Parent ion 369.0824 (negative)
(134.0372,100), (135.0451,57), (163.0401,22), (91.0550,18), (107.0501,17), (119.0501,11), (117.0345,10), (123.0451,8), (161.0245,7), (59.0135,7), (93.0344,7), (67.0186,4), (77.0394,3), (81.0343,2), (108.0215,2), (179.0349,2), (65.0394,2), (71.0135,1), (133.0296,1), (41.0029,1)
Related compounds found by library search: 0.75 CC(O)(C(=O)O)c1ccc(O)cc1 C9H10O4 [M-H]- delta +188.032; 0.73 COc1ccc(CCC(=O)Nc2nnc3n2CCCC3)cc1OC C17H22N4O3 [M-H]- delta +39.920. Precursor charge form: [M-H]-. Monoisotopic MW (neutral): 370.0900. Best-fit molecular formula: C16H18O10. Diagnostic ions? 163.0401 = coumarate, 59.0135 = acetate or sugar cross-ring ion. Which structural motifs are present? carboxylic acid; alcohol; glycoside; benzene ring. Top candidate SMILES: c1(OC2OC(CO)C(O)C(O)C2O)cc2c(cc1C=CC(=O)O)OCO2. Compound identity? Thyrsifloside. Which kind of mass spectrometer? Orbitrap ID-X. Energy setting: 60% (normalized).
